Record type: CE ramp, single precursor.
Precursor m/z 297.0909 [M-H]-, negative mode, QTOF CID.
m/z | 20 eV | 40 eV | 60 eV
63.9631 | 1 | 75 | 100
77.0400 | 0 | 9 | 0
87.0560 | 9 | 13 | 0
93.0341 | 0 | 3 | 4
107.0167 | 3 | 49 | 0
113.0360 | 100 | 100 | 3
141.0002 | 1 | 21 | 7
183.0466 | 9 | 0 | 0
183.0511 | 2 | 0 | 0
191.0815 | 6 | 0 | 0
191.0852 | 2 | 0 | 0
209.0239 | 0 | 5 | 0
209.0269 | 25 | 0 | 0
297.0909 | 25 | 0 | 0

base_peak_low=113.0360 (C4H5N2O2-); base_peak_high=63.9631 (O2S-)
Write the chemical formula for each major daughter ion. 209.0269 C10H9O3S-; 141.0002 C6H5O2S-; 113.0360 C4H5N2O2-; 107.0167 C3H7O2S-; 87.0560 C3H7N2O-; 63.9631 O2S-. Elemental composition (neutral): C13H18N2O4S. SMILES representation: CC(NC(=O)c1ccccc1S(=O)(=O)CCC)C(N)=O.
